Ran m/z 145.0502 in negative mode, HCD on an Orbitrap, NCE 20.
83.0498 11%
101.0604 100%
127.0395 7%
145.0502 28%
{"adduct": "[M-H]-", "neutral_mass": "146.0579", "candidate_formulas": "C6H10O4 (-3.0 ppm)", "formula": "C6H10O4", "fragments": "127.0395 C6H7O3-; 101.0604 C5H9O2-; 83.0498 C5H7O-", "groups": "carboxylic acid", "name": "2-METHYLGLUTARIC ACID", "smiles": "CC(CCC(=O)O)C(=O)O"}
